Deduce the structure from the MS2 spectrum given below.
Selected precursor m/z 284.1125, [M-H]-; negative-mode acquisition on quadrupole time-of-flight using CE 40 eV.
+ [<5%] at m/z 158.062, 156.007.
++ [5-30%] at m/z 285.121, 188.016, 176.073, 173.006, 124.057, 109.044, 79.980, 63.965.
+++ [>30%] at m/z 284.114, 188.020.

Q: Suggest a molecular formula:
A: C14H20FNO2S
Q: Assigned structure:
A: Cc1cc(S(=O)(=O)NC2CCCCC2C)ccc1F
